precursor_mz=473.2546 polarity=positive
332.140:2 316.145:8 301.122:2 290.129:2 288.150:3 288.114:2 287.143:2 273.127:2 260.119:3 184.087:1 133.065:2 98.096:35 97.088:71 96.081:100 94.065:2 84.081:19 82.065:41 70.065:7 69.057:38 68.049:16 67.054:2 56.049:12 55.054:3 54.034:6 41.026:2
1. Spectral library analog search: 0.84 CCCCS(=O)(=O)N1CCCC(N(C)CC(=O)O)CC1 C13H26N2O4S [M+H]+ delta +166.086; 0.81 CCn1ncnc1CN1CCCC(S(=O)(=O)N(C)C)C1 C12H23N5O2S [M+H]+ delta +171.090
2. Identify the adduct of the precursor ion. [M+H]+
3. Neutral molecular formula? C28H32N4O3
4. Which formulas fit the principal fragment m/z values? 98.096 C6H12N+, 97.088 C6H11N+, 96.081 C6H10N+, 82.065 C5H8N+, 69.057 C4H7N+
5. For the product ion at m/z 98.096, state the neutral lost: C22H21N3O3
6. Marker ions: 70.065 = pyrrolinium (proline/pyrrolidine immonium)
7. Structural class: Benzenoids > Phenol ethers
8. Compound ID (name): Pacritinib
9. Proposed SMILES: C1=CCOCc2cc(ccc2OCCN2CCCC2)Nc2nccc(n2)-c2cccc(c2)COC1
10. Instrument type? Orbitrap ID-X
11. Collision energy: 60% (normalized)
